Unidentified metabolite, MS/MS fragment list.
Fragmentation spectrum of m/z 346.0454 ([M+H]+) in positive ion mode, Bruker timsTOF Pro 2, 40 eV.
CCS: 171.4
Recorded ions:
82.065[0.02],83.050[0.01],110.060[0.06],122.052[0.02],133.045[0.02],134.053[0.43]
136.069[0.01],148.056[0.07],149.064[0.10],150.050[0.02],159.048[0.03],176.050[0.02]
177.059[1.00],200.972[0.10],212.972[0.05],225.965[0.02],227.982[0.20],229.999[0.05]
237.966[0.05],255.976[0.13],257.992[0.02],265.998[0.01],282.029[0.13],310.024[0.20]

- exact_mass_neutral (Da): 345.0376
- The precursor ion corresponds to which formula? C14H18BrFNO3+
- Peak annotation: 310.024 C14H14BrFNO+; 282.029 C13H14BrFN+; 227.982 C9H8BrFN+; 177.059 C10H8FNO+; 134.053 C9H7F+
- What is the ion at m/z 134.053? C9H7F+
- Neutral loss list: H4O2 (two waters) to 310.024
- Give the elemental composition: C14H17BrFNO3
- How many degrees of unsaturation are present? 6
- Functional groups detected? amide, alcohol, benzene ring, aryl fluoride, aryl bromide
- Translate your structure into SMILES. CC(C)(O)C(O)C(=O)N1CCc2cc(Br)c(F)cc2C1
